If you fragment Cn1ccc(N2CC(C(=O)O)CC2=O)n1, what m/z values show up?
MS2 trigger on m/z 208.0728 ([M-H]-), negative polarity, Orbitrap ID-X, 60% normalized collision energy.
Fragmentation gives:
41.9981 999 CNO-
81.0327 568 C3H3N3-
67.0184 552 C4H3O-
99.0083 368 C4H3O3-
55.0185 320 C3H3O-
